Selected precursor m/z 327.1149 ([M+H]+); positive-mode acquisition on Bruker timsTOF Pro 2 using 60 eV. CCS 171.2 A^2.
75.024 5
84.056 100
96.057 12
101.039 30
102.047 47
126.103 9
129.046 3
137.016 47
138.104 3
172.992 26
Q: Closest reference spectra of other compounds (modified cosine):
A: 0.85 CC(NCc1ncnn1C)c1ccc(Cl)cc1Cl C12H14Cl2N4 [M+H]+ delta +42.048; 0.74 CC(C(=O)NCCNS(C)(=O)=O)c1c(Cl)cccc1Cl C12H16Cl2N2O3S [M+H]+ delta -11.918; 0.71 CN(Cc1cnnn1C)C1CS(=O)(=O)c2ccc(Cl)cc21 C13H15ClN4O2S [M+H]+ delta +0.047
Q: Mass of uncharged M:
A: 326.1065
Q: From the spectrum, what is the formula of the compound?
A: C15H20Cl2N4
Q: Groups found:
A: secondary amine; benzene ring; aryl chloride
Q: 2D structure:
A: N(Cc1nnc(C)n1CCC)C(C)c1ccc(Cl)cc1Cl
